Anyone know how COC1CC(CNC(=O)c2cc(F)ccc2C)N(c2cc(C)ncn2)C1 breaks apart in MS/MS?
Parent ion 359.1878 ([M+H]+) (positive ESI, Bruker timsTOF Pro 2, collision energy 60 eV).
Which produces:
109.0452 100 C7H6F+
137.0407 44 C8H6FO+
134.0719 31
83.0296 13
174.1031 12 C10H12N3+
93.0451 6 C5H5N2+
107.0607 5 C6H7N2+
122.0717 4 C6H8N3+
159.0800 3 C11H11O+
146.0736 3
133.0703 2
147.0925 2
CCS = 186.7
